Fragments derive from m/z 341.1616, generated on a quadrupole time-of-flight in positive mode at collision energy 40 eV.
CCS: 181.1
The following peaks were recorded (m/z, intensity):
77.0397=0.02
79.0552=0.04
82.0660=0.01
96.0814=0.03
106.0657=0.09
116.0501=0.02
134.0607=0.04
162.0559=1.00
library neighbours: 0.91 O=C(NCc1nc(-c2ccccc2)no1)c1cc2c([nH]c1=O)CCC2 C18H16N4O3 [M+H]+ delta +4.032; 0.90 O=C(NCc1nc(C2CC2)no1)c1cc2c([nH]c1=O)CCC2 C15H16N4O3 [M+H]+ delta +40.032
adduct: [M+H]+
formula: C18H20N4O3
fragments: 162.0559 C9H8NO2+, 134.0607 C8H8NO+, 106.0657 C7H8N+, 79.0552 C6H7+
smiles: Cc1nnc(C23CCC2CCN3C(=O)c2ccc(C3CC3)nc2O)o1
